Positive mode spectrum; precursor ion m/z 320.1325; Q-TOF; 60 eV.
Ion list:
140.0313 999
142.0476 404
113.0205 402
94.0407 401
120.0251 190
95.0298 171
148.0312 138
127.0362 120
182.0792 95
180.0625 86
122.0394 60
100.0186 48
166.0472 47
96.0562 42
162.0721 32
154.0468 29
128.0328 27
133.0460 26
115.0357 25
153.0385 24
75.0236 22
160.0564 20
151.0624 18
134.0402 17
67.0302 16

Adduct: [M+H]+
Formula: C15H15F2N5O
Smiles: Nc1nccnc1C(=O)NC1CCN(c2ccc(F)cc2F)C1
